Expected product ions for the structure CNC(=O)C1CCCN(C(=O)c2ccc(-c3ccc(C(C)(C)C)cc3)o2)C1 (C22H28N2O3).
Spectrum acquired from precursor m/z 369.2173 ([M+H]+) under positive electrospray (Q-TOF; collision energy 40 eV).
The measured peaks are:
227.107 | 100 "C15H15O2+"; 84.081 | 36 "C5H10N+"; 171.117 | 22 "C13H15+"; 141.103 | 20 "C7H13N2O+"; 112.076 | 13 "C6H10NO+"; 169.098 | 11 "C8H13N2O2+"; 110.060 | 4 "C6H8NO+"; 156.094 | 2 "C12H12+"
